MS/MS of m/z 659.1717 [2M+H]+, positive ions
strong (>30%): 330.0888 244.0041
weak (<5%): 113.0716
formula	C14H14F3N3OS
smiles	C(=O)(c1sc2nc(C(F)(F)F)ccc2c1C)N1CCC(N)C1
instrument	Bruker timsTOF Pro 2
collision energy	stepped 20/40/60 eV
ccs	239.4
